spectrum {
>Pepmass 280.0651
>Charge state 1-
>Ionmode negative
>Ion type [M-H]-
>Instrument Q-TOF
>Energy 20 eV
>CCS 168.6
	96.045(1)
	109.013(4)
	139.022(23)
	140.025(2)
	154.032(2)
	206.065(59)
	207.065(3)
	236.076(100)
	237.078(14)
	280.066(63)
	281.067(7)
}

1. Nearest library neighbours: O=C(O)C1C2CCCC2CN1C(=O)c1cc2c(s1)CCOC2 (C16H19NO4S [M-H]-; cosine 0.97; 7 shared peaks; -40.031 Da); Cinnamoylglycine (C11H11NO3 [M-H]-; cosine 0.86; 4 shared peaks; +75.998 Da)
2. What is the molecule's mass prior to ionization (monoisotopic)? 281.0722
3. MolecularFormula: C13H15NO4S
4. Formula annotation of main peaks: 236.076 C12H14NO2S-; 206.065 C11H12NOS-; 139.022 C7H7OS-
5. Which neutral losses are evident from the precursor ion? CO2 (carbon dioxide) to 236.076
6. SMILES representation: O=C(O)C1CCCN1C(=O)c1cc2c(s1)CCOC2
